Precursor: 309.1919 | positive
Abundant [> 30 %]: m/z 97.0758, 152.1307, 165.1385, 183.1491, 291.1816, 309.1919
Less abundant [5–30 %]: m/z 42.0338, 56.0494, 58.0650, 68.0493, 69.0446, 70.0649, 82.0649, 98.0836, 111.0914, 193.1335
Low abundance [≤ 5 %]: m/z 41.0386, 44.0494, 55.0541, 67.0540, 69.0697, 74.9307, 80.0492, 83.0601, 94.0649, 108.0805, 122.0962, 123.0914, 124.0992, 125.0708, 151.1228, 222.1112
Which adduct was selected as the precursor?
[M+H]+
Neutral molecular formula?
C15H24N4O3
Elucidated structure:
Cc1cc(NC(=O)CN2CCN(CC(O)C3CC3)CC2)no1
MS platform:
Orbitrap ID-X, MSn scans merged into one pseudo-MS2
Collision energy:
merged NCE 20/30/40/60
